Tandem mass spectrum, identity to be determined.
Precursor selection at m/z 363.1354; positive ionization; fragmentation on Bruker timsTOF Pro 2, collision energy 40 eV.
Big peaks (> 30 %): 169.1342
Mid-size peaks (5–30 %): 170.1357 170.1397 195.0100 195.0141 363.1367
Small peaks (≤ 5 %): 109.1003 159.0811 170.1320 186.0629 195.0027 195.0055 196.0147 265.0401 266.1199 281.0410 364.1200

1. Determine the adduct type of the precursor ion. [M+Na]+
2. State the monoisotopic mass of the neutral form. 340.1457
3. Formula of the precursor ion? C16H24N2NaO4S+
4. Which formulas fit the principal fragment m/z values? 195.0100 C9H7O3S+, 169.1342 C9H17N2O+
5. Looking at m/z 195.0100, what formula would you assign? C9H7O3S+
6. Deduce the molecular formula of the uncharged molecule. C16H24N2O4S
7. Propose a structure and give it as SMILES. CC1CCCCN1C(=O)NCCOc1ccc(S(C)(=O)=O)cc1
